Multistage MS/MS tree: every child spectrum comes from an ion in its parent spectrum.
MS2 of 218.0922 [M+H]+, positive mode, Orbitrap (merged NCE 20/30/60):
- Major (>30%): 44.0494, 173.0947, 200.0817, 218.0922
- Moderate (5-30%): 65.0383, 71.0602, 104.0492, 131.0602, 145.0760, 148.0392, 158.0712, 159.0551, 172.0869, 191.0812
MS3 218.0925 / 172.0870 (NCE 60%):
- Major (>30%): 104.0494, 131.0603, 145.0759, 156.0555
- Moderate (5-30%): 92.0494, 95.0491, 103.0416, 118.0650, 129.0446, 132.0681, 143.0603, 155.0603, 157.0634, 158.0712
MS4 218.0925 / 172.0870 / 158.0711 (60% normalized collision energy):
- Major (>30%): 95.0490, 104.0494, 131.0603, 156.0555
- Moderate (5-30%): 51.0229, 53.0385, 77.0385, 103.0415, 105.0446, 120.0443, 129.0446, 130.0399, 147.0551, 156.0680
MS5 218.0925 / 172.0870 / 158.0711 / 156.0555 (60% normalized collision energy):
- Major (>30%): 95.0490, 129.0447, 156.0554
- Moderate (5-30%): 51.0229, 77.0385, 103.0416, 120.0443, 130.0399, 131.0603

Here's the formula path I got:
C11H12N3O2+, minus CH2O2 gives C10H10N3+, minus CH2 gives C9H8N3+, minus H2 gives C9H6N3+
{"formula": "C11H11N3O2", "smiles": "Cn1cc(Nc2cccc(C(=O)O)c2)cn1"}
